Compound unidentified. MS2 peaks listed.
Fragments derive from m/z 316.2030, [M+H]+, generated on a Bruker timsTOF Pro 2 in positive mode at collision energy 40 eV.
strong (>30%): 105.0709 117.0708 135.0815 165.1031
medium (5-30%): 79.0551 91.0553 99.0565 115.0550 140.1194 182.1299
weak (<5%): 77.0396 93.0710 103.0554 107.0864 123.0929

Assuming [M+H]+, subtracting the adduct gives 316.2030 - 1.0073 = 315.1957 Da for the neutral.
Entry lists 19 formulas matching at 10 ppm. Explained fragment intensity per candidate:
C15H26FN3O3 -0.3 ppm, 85%
C18H25N3O2 +3.3 ppm, 100%
C13H26ClN7 +6.0 ppm, 80%
C15H29N3O2S -7.4 ppm, 85%
C11H22FN9O +8.2 ppm, 97%
Tied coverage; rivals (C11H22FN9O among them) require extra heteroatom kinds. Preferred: C18H25N3O2, +3.3 ppm, RDBE 8.
Peak-by-peak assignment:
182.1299 C9H16N3O+, loss of C9H10O
165.1031 C9H13N2O+, loss of C9H13NO
135.0815 C9H11O+, loss of C9H15N3O
117.0708 C9H9+, loss of C9H17N3O2
115.0550 C9H7+, loss of C9H19N3O2
105.0709 C8H9+, loss of C10H17N3O2
99.0565 C4H7N2O+, loss of C14H19NO
The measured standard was [3-(1-{[(1S,3R)-3-[(5-methyl-1,3,4-oxadiazol-2-yl)methyl]cyclopentyl]amino}ethyl)phenyl]methanol (C18H25N3O2), SMILES Cc1nnc(CC2CCC(NC(C)c3cccc(CO)c3)C2)o1.
Other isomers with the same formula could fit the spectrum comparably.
